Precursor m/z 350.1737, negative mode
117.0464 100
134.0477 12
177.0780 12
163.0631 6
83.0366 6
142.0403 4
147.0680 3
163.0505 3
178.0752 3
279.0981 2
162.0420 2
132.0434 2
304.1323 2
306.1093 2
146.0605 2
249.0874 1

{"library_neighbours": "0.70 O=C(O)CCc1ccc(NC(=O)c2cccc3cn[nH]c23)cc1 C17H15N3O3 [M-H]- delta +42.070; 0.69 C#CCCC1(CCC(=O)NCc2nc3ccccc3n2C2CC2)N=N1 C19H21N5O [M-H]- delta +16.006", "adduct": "[M-H]-", "neutral_mass": "351.1808", "candidate_formulas": "C18H21N7O (+0.6 ppm), C10H25N9O3S (+2.5 ppm), C14H29N3O5S (-5.2 ppm); 43 CHNOPSFCl formulas within 10 ppm", "formula": "C18H21N7O", "smiles": "CCn1c(C(C)Nc2cc(COC)nc3ncnn23)nc2ccccc21", "instrument": "Bruker timsTOF Pro 2", "collision_energy": "60 eV", "ccs": "188.4"}
